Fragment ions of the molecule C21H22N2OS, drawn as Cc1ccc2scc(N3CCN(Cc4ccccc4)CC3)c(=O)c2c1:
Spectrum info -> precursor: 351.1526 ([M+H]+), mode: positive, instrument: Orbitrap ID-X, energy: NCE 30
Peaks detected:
71.0602 76
91.0541 289 C7H7+
134.0963 110 C9H12N+
161.1072 999 C10H13N2+
175.1230 253 C11H15N2+
176.0292 52 C10H8OS+
177.0369 108 C10H9OS+
187.1230 331
201.0369 98 C12H9OS+
218.0636 195 C12H12NOS+
260.0979 110 C14H16N2OS+
351.1522 366 C21H23N2OS+
